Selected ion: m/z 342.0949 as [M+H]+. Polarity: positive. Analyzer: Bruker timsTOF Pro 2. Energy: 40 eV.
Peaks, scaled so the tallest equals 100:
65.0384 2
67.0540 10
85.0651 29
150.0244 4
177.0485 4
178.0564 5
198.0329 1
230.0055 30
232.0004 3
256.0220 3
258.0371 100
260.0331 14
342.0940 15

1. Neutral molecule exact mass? 341.0868
2. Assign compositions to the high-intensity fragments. 260.0331 C12H10N3S2+; 258.0371 C9H12N3O2S2+; 232.0004 C10H6N3S2+; 230.0055 C7H8N3O2S2+; 178.0564 C9H10N2S+; 177.0485 C9H9N2S+; 85.0651 C5H9O+; 67.0540 C5H7+
3. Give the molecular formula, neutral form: C14H19N3O3S2
4. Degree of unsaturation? 7
5. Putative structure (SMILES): CCn1c(SCC2CCCO2)nc2cc(S(N)(=O)=O)ccc21
